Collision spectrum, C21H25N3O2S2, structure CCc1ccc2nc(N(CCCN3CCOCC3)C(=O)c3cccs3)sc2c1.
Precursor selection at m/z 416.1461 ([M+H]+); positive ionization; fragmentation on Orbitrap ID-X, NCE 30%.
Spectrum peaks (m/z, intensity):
dominant | 329.0773 [C17H17N2OS2+]	110.9896 [C5H3OS+]	128.1067 [C7H14NO+]
intermediate | 416.1454 [C21H26N3O2S2+]
minor | 219.0947 [C12H15N2S+]	100.0753 [C5H10NO+]	126.0911 [C7H12NO+]
